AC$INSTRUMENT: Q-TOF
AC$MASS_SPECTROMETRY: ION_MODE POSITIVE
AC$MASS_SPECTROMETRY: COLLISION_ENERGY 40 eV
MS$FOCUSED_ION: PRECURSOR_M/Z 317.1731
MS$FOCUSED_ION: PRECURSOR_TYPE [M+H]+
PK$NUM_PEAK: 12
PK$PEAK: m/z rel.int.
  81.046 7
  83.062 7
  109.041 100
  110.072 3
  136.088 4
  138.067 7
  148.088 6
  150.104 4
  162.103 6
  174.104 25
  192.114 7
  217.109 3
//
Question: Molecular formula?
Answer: C15H20N6O2
Question: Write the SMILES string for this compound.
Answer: Cn1cncc1C(=O)NCC1CCC(c2nc(C3CC3)n[nH]2)O1
